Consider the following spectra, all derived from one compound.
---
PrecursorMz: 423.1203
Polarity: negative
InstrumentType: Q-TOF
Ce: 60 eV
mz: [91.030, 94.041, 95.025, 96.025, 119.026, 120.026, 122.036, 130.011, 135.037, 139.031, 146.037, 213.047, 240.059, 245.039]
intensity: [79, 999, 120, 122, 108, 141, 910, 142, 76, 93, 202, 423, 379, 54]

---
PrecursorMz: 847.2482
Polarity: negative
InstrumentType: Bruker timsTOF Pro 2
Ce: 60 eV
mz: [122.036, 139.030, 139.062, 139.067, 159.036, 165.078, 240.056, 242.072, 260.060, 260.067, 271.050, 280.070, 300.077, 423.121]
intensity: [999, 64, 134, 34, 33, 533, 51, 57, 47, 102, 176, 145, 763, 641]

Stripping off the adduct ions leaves 424.1276 from 423.1203 as [M-H]-, 424.1277 from 847.2482 as [2M-H]-.
Q: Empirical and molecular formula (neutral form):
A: C18H16F4N6O2
Q: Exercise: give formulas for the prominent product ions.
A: from the [2M-H]- precursor, 271.050 C12H7F4N2O-, 165.078 C7H9N4O-, 159.036 C9H4FN2-, 139.062 C5H7N4O-, 122.036 C5H4N3O-
Q: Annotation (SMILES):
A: O=C(CCc1nnc[nH]1)N1CCC(c2nc(-c3ccc(F)cc3)no2)(C(F)(F)F)C1
